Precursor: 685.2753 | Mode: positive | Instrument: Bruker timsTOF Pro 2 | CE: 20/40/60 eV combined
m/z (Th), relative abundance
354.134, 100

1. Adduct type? [2M+Na]+
2. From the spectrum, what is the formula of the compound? C19H17N5O
3. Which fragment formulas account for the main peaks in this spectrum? 354.134 C19H17N5NaO+
